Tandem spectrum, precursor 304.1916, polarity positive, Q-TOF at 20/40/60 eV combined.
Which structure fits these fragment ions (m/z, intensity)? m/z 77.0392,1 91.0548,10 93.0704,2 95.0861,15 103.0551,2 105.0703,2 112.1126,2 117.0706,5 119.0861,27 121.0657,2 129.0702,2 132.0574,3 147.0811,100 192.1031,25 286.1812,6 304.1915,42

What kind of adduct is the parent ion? [M+H]+. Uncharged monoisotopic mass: 303.1834. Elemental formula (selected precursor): C18H26NO3+. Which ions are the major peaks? 286.1812 C18H24NO2+; 192.1031 C11H14NO2+; 147.0811 C10H11O+; 132.0574 C9H8O+; 119.0861 C9H11+; 117.0706 C9H9+; 95.0861 C7H11+; 91.0548 C7H7+. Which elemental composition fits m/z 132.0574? C9H8O+. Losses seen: H2O (water) to 286.1812. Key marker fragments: 91.0548 = benzyl/tropylium. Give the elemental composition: C18H25NO3. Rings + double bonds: 7. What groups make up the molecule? amide, alcohol, benzene ring. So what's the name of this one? N-[3-(hydroxymethyl)cyclohexyl]-6-methyl-3,4-dihydro-2H-1-benzopyran-2-carboxamide. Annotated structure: OCC1CCCC(NC(=O)C2CCc3cc(C)ccc3O2)C1.
